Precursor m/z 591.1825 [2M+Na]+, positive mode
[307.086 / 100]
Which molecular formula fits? C16H13FN2O2
Which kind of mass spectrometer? Bruker timsTOF Pro 2
CE: 20 eV
Collision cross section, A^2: 218.2
